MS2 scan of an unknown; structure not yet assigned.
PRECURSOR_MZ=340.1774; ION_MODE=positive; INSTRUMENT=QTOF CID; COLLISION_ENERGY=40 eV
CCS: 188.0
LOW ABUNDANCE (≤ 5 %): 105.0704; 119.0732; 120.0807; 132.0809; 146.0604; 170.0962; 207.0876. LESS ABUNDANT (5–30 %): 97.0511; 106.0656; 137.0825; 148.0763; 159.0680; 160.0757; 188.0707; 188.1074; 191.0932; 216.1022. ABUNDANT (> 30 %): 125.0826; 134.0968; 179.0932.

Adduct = [M+H]+
Formula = C18H21N5O2
Smiles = CCc1cccc(N2CC(C(=O)N3CCCn4ncnc43)CC2=O)c1
